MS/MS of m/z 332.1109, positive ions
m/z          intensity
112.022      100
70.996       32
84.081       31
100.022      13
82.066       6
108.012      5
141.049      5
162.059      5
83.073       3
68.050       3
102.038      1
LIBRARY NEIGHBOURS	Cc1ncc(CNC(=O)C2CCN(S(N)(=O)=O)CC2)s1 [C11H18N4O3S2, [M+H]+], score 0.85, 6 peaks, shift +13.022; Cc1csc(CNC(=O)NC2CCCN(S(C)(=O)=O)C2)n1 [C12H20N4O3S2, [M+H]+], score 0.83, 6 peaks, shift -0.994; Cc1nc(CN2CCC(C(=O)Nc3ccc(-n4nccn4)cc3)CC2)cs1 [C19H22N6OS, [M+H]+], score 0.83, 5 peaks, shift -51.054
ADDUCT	[M+H]+
FORMULA	C13H21N3O3S2
GROUPS	amide; sulfonamide; piperidine; thiazole
SMILES	Cc1ncc(CN(C)C(=O)C2CCN(S(C)(=O)=O)CC2)s1
INSTRUMENT	Bruker timsTOF Pro 2
COLLISION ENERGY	60 eV
CCS	163.3
